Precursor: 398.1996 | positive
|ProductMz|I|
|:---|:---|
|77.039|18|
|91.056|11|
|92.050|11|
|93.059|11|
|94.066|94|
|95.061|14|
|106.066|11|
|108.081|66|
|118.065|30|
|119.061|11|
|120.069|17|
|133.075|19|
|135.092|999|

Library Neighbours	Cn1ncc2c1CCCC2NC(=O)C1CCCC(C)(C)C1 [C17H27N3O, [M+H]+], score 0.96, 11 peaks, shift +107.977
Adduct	[M+H]+
Candidate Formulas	C12H26F2N9O2P (+2.0 ppm), C21H24FN5O2 (+2.3 ppm), C15H26F3N5O4 (-3.4 ppm), C21H33ClNO2P (-3.6 ppm), C13H25F2N7O5 (+9.6 ppm); 67 CHNOPSFCl formulas within 10 ppm
Formula	C21H24FN5O2
Smiles	CN(C(=O)CCCc1nc(-c2ccc(F)cc2)no1)C1CCCc2c1cnn2C
Instrument	Bruker timsTOF Pro 2
Collision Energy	60 eV
Ccs	271.8
